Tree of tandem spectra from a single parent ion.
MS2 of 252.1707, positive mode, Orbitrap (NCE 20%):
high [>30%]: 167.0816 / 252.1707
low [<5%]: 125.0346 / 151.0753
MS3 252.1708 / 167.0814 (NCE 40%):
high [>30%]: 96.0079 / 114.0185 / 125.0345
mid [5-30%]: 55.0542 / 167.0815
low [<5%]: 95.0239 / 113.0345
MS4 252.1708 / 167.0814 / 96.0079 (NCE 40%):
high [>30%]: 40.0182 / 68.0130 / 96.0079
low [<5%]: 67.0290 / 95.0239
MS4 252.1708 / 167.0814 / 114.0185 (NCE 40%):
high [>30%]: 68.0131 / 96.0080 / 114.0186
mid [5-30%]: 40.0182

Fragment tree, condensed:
C13H22N3O2+, minus C5H11N gives C8H11N2O2+, minus C4H9N gives C4H2NO2+
- What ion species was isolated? [M+H]+
- Chemical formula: C13H21N3O2
- Elucidated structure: CC(CNC(=O)c1cocn1)CN1CCCCC1
